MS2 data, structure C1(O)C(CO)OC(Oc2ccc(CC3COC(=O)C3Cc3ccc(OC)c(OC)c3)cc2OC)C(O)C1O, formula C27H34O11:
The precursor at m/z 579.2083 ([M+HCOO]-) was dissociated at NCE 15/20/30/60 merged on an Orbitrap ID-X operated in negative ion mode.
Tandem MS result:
strong (>30%): 44.9976 83.0132 136.0522 371.1488
medium (5-30%): 579.2064
